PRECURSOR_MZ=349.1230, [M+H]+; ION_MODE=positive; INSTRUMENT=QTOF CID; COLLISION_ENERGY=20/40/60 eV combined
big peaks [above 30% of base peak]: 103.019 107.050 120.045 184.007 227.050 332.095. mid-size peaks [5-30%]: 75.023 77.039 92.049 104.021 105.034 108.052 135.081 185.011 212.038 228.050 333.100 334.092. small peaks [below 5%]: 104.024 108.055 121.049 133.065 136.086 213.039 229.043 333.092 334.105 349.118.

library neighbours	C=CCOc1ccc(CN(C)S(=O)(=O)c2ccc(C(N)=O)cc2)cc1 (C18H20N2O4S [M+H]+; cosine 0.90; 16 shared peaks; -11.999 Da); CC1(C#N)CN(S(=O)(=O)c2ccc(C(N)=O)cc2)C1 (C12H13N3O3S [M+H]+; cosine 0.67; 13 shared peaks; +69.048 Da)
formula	C17H20N2O4S
smiles	CCOc1ccc(CN(C)S(=O)(=O)c2ccc(C(N)=O)cc2)cc1
